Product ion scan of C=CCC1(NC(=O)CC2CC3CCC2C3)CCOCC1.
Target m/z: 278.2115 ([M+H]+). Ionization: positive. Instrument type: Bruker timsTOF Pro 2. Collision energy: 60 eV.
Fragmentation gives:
large (> 30 %): 95.0862 [C7H11+]
medium (5–30 %): 67.0550 [C5H7+] 77.0391 [C6H5+] 79.0550 [C6H7+] 81.0706 [C6H9+] 91.0549 [C7H7+] 93.0707 [C7H9+]
small (≤ 5 %): 65.0394 [C5H5+] 109.1014 [C8H13+] 119.0860 [C9H11+] 154.1223 [C9H16NO+]
